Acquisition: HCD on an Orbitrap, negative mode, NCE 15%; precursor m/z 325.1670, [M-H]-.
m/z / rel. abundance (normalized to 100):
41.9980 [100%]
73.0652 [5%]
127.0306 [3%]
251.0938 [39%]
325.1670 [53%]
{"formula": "C15H23FN4O3", "smiles": "Cc1nc(N(C)CC2CN(C(=O)OC(C)(C)C)C2)[nH]c(=O)c1F"}
